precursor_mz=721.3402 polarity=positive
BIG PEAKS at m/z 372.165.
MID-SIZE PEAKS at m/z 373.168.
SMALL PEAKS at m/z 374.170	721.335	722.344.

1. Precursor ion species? [2M+Na]+
2. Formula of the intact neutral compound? C16H23N5O4
3. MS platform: Bruker timsTOF Pro 2
4. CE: 20 eV
5. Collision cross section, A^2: 251.6
